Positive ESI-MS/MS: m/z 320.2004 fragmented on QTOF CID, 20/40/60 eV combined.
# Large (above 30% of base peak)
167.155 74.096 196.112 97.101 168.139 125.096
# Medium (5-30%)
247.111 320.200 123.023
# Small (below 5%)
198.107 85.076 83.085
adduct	[M+H]+
formula	C14H29N3O3S
smiles	CCN(CC)S(=O)(=O)NCCNC(=O)CC1CCCCC1
